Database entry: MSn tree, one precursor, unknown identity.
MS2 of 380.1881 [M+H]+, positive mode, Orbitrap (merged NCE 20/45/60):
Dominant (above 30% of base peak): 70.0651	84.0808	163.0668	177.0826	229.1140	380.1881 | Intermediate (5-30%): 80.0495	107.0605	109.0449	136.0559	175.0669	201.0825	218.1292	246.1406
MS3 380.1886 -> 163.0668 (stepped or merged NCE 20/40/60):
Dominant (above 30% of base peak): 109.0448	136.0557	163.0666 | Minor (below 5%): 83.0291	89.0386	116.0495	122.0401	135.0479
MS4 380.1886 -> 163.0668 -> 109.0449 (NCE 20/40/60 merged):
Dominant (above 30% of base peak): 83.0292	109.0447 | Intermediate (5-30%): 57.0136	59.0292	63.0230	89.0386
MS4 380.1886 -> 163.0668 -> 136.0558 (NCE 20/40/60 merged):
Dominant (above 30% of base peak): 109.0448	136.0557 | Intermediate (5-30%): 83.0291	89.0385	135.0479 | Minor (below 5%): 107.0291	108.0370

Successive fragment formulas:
C21H23FN5O+ -(C12H15N3O)-> C9H8FN2+ -(C2H2N2)-> C7H6F+
C21H23FN5O+ -(C12H15N3O)-> C9H8FN2+ -(CHN)-> C8H7FN+
{"formula": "C21H22FN5O", "smiles": "O=C(CCc1cncnc1)N1CCCCC1c1ncc(-c2cccc(F)c2)[nH]1"}
